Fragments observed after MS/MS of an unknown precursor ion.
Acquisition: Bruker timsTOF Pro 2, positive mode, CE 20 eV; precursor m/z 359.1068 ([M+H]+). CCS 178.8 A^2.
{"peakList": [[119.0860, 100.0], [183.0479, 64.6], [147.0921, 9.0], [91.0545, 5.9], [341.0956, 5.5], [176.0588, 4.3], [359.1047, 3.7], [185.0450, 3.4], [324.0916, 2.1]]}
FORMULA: C18H18N2O4S
SMILES: CC(C)c1cccc(S(=O)(=O)Nc2cccc3c2C(=O)N(C)C3=O)c1
